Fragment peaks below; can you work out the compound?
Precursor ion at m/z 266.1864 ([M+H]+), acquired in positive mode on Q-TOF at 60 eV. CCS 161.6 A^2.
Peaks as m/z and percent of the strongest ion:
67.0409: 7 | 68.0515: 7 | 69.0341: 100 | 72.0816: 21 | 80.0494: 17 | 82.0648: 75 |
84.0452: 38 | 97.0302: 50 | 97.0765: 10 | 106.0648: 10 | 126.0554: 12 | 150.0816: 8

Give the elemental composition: C14H23N3O2
Does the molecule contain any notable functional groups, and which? amide, nitrile
SMILES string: CCC(CC#N)NC(=O)C1(C(=O)N(C)C(C)C)CC1
Annotated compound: N'1-(1-cyanobutan-2-yl)-N1-methyl-N1-(propan-2-yl)cyclopropane-1,1-dicarboxamide
